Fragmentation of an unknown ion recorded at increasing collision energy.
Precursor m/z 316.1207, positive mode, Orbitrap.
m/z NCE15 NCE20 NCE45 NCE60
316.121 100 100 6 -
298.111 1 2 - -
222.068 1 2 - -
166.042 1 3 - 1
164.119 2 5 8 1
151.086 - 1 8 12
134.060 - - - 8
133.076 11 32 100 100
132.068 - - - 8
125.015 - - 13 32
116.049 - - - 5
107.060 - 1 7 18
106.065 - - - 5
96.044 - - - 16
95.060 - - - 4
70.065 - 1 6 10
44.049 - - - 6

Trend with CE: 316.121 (C17H19ClN3O+) dominant early, 133.076 (C8H9N2+) dominant late.
ADDUCT	[M+H]+
FRAGMENTS	133.076 C8H9N2+; 125.015 C7H6Cl+; 107.060 C6H7N2+; 96.044 C5H6NO+
FORMULA	C17H18ClN3O
SMILES	CN(C(=O)Cc1ccccc1Cl)C1CN(c2ccccn2)C1
